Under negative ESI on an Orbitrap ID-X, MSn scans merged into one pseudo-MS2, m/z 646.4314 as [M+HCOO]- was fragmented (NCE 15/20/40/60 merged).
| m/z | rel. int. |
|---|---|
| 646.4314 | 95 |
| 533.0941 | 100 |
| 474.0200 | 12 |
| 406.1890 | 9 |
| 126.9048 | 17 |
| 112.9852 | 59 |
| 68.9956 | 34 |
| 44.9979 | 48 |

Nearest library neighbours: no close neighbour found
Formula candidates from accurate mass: C29H62ClF2N5OS (+0.1 ppm), C36H59NO6 (-1.7 ppm), C40H59NOS (+2.4 ppm), C32H63N3O3S2 (+3.5 ppm), C29H59ClF3N5O2 (+3.8 ppm); 52 CHNOPSFCl formulas within 5 ppm
Formula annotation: C36H59NO6
Enter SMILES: C=C(C)C1CCC2(C(=O)OCC(N)(CO)CO)CCC3(C)C(CCC4C5(C)CCC(OC(C)=O)C(C)(C)C5CCC43C)C12
